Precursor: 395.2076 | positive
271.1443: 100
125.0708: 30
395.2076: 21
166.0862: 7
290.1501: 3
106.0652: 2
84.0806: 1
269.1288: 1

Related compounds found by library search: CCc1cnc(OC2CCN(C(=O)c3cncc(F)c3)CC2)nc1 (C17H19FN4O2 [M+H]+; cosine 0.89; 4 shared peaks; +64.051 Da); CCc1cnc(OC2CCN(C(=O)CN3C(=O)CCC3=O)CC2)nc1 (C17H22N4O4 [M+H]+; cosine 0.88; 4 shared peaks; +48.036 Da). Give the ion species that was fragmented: [M+H]+. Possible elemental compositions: C22H26N4O3 (-0.4 ppm), C13H28FN8O3P (-0.7 ppm), C15H32ClN6O2P (-2.4 ppm), C19H27FN4O4 (-3.3 ppm), C19H32F2O4S (+3.5 ppm); 35 CHNOPSFCl formulas within 5 ppm. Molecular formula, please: C22H26N4O3. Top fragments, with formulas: 290.1501 C15H20N3O3+, 271.1443 C16H19N2O2+, 166.0862 C9H12NO2+, 125.0708 C6H9N2O+. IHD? 12. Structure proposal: CCc1cnc(OC2CCN(C(=O)C3CC(=O)N(c4ccccc4)C3)CC2)nc1. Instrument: Orbitrap ID-X. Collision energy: 20% (normalized).
